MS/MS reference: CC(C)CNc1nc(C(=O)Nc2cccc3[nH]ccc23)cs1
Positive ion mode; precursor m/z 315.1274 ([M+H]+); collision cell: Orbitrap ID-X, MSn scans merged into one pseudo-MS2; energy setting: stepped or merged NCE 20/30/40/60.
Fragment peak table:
(57.070, 385) [C4H9+],
(71.990, 49),
(99.001, 62) [C3H3N2S+],
(183.059, 117) [C8H11N2OS+],
(201.069, 1000),
(217.043, 87),
(297.117, 61) [C16H17N4S+],
(315.127, 451) [C16H19N4OS+]
